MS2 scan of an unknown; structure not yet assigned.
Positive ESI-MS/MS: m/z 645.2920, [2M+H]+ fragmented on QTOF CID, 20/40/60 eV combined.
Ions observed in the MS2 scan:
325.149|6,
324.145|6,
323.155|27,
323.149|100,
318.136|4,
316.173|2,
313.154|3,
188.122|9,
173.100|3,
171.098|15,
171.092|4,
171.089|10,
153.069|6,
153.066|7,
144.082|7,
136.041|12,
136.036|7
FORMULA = C18H18N4O2
SMILES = [nH]1c(C)ccc(C(=O)NC(C)c2cccc(-n3ccnc3)c2)c1=O
